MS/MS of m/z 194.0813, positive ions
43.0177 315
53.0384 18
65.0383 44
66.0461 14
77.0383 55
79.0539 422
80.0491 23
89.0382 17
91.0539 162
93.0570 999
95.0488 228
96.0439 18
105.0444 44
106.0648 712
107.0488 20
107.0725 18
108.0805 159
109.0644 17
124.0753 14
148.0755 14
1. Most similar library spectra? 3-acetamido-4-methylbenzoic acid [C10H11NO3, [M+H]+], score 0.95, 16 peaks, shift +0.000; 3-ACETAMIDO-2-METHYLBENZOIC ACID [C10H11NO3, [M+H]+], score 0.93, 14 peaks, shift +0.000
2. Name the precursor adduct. [M+H]+
3. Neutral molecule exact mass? 193.0739
4. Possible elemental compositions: C10H11NO3 (+0.7 ppm), C8H13F2NS (+1.8 ppm)
5. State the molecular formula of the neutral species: C10H11NO3
6. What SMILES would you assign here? N(C(C)=O)c1ccc(C)c(C(=O)O)c1
7. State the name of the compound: 5-acetamido-2-methylbenzoic acid
8. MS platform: Orbitrap ID-X
9. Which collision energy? NCE 60%
